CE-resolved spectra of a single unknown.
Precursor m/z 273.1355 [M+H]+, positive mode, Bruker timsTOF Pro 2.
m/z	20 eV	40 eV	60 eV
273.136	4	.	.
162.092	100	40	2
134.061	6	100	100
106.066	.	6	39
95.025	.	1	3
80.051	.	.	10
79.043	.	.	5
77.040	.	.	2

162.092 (C10H12NO+) dominates at low energy and 134.061 (C8H8NO+) at high energy.
Fragments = 162.092 C10H12NO+; 134.061 C8H8NO+; 106.066 C7H8N+
Formula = C14H16N4O2
Smiles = O=C(NC1CCCOC1c1ccncc1)c1cc[nH]n1
